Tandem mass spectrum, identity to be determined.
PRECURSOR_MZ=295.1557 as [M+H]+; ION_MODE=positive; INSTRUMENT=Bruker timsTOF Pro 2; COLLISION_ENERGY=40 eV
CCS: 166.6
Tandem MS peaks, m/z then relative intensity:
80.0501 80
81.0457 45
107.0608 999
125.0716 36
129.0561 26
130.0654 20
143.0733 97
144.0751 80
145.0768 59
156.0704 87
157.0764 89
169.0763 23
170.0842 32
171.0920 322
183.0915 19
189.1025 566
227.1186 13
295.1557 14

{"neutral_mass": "294.1481", "precursor_ion": "C17H19N4O+", "fragments": "189.1025 C11H13N2O+; 171.0920 C11H11N2+; 107.0608 C6H7N2+", "formula": "C17H18N4O", "rdbe": "11", "groups": "aniline nitrogen; benzene ring; pyridine; morpholine; pyrazole", "smiles": "c12ccccc1c(N1CCOC(Cn3cccn3)C1)ccn2"}
